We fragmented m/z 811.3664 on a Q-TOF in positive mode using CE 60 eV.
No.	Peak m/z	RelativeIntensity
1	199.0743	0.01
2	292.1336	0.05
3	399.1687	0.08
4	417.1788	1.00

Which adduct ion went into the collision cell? [2M+Na]+. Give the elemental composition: C23H26N2O4. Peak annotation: 417.1788 C23H26N2NaO4+; 399.1687 C23H24N2NaO3+; 292.1336 C19H18NO2+. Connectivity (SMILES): CCN(CC(=O)Nc1ccc2c(c1)OCCO2)C(=O)c1ccc2c(c1)CCCC2.
